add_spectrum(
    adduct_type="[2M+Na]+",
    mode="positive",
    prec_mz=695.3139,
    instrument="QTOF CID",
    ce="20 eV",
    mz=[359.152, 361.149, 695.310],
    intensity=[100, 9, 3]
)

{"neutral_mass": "336.1620", "formula": "C16H24N4O2S", "precursor_ion": "C32H48N8NaO4S2+"}
